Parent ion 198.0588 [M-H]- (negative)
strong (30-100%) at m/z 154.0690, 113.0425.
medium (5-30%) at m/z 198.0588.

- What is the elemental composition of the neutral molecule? C9H13NO2S
- Precursor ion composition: C9H12NO2S-
- Elucidated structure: Cc1nc(CC(C)C)c(C(=O)O)s1
- MS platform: Orbitrap ID-X
- Which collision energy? NCE 15
